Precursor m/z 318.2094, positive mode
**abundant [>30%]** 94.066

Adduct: [M+H]+
Formula: C17H24FN5
Fragments: 94.066 C6H8N+
Smiles: CN(Cc1ccn(C)c1)CC1CC(F)CN1Cc1cncnc1
Instrument: Bruker timsTOF Pro 2
Collision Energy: 20 eV
Ccs: 171.8
